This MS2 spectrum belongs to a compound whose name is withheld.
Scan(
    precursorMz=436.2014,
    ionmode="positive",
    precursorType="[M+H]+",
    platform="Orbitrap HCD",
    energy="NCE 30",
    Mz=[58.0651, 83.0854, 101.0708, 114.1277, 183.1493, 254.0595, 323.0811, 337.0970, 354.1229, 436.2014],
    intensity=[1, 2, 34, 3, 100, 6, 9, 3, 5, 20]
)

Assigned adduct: [M+H]+. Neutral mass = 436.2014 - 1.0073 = 435.1941 Da.
Exam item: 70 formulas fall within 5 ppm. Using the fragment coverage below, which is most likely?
C14H28F3N5O7 +0.1 ppm, 100%
C20H29N5O4S +0.2 ppm, 100%
C28H25N3O2 -1.3 ppm, 100%
The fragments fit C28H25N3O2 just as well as C20H29N5O4S, but the true formula is C20H29N5O4S (+0.2 ppm, RDBE 9).
MS2 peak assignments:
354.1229 C14H20N5O4S+, loss of C6H10
323.0811 C13H15N4O4S+, loss of C7H15N
254.0595 C10H12N3O3S+, loss of C10H18N2O
183.1493 C10H19N2O+, loss of C10H11N3O3S
101.0708 C4H9N2O+, loss of C16H21N3O3S
Which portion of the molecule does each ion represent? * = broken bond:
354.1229 *N(C)CCNC(=O)c1nnc(-c2ccc(S(=O)(=O)N(C)C)cc2)o1
323.0811 *CCNC(=O)c1nnc(-c2ccc(S(=O)(=O)N(C)C)cc2)o1
254.0595 *c1nnc(-c2ccc(S(=O)(=O)N(C)C)cc2)o1
183.1493 *C(=O)NCCN(C)C1CCCCC1
Identity: N-{2-[CYCLOHEXYL(METHYL)AMINO]ETHYL}-5-[4-(DIMETHYLSULFAMOYL)PHENYL]-1,3,4-OXADIAZOLE-2-CARBOXAMIDE, C20H29N5O4S, structure CN(CCNC(=O)c1nnc(-c2ccc(S(=O)(=O)N(C)C)cc2)o1)C1CCCCC1.
A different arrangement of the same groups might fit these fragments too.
